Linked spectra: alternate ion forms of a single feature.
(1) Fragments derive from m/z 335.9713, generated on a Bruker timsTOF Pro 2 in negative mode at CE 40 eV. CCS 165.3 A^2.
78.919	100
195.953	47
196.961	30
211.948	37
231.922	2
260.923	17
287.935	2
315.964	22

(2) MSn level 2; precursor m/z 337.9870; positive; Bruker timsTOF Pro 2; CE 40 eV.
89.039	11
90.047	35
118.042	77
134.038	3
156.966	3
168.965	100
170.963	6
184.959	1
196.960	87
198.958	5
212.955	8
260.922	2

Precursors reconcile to 336.9786 from 335.9713 as [M-H]-; 336.9797 from 337.9870 as [M+H]+.
From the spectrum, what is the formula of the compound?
C11H13BrFNO3S
Fragment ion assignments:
from the [M+H]+ precursor, 196.960 C8H6BrO+; 168.965 C7H6Br+; 118.042 C8H6O+
What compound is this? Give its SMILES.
O=S(=O)(NCCCF)c1cc(Br)cc2c1OCC2
Identity:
5-bromo-N-(3-fluoropropyl)-2,3-dihydro-1-benzofuran-7-sulfonamide
